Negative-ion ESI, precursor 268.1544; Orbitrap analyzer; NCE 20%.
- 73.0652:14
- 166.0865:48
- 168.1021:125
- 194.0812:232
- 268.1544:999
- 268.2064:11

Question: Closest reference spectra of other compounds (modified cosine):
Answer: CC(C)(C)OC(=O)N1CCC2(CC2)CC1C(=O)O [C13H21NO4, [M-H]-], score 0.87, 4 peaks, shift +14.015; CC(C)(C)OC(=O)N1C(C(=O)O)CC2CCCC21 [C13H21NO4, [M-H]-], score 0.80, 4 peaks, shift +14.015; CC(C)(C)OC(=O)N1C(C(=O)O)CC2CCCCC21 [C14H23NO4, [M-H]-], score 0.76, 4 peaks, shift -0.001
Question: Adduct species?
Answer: [M-H]-
Question: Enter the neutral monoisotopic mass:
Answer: 269.1627
Question: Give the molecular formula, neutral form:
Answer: C14H23NO4
Question: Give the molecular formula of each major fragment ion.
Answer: 194.0812 C10H12NO3-, 168.1021 C9H14NO2-, 166.0865 C9H12NO2-
Question: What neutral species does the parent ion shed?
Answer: C5H8O2 (a Boc group, as isobutene + CO2) to 168.1021
Question: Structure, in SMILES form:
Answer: CC(C)(C)OC(=O)N1CC2(CCCC2)CC1C(=O)O
